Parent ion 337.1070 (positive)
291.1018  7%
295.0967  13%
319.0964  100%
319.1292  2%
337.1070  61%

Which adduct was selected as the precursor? [M+H]+. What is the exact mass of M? 336.0998. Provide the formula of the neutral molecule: C20H16O5. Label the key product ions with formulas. 319.0964 C20H15O4+, 295.0967 C18H15O4+, 291.1018 C19H15O3+. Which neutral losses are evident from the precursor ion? H2O (water) to 319.0964. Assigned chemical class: Angucyclines. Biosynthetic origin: Polyketides > Polycyclic aromatic polyketides. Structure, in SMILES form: O=C1c2cccc(OC)c2C(=O)c2ccc3c(c21)C(=O)CC(C)(O)C3. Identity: 8-O-methyltetrangomycin. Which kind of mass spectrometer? Orbitrap ID-X. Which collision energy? NCE 20.
